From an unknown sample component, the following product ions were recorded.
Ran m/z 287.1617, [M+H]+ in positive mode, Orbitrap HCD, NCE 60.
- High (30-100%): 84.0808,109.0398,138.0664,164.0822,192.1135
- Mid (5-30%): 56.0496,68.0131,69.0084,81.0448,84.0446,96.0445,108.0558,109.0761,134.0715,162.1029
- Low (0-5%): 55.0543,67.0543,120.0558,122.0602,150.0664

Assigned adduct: [M+H]+. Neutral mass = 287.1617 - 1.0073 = 286.1544 Da.
5 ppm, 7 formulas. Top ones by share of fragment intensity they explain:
C14H18N6O +0.7 ppm, 100%
C14H26N2S2 +2.4 ppm, 30%
C11H19FN6O2 -3.2 ppm, 100%
C19H20F2 +3.9 ppm, 2%
Equal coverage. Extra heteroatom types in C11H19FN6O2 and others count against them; C14H18N6O stands (+0.7 ppm, RDBE 9).
Consistent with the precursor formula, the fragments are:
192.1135 C10H14N3O+, loss of C4H5N3
164.0822 C8H10N3O+, loss of C6H9N3
162.1029 C9H12N3+, loss of C5H7N3O
138.0664 C6H8N3O+, loss of C8H11N3
109.0398 C5H5N2O+, loss of C9H14N4
84.0808 C5H10N+, loss of C9H9N5O; tetrahydropyridinium (piperidine type)
56.0496 C3H6N+, loss of C11H13N5O
Answer: C14H18N6O, Cc1cc(=O)[nH]c(N2CCCC(Nc3cnccn3)C2)n1
